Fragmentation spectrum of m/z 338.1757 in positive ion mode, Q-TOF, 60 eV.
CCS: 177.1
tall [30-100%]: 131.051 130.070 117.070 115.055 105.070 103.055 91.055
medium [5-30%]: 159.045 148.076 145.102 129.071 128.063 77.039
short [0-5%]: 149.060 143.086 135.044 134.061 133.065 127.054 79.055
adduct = [M+H]+
formula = C21H23NO3
smiles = Cc1ccccc1C1(NC(=O)CCc2ccccc2C(=O)O)CCC1
